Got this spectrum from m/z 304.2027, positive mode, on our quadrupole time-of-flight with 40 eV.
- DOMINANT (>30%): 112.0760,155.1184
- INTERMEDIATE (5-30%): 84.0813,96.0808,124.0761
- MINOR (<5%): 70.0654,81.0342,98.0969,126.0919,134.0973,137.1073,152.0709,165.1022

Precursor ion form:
[M+H]+
Candidate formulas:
C17H25N3O2 (+2.5 ppm), C15H30NO3P (-3.0 ppm), C16H30ClNO2 (-3.6 ppm), C12H26ClN7 (+5.3 ppm), C10H22FN9O (+7.5 ppm); 10 CHNOPSFCl formulas within 10 ppm
What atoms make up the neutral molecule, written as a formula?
C17H25N3O2
What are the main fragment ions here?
155.1184 C8H15N2O+; 124.0761 C7H10NO+; 112.0760 C6H10NO+; 96.0808 C6H10N+; 84.0813 C5H10N+
Substructures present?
amide, tertiary amine, benzene ring, piperidine
Compound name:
1-{[(3-ethylphenyl)carbamoyl]methyl}-N-methylpiperidine-3-carboxamide
Connectivity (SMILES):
CCc1cccc(NC(=O)CN2CCCC(C(=O)NC)C2)c1
